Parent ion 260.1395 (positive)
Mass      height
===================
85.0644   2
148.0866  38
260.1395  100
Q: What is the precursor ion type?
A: [M+H]+
Q: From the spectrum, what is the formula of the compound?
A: C14H17N3O2
Q: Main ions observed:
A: 148.0866 C8H10N3+
Q: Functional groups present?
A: amide; benzene ring; pyrazole
Q: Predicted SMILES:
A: C1CC(C(=O)Nc2ccc3c(C)[nH]nc3c2)CCO1
Q: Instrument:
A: Orbitrap ID-X
Q: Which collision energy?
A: NCE 20
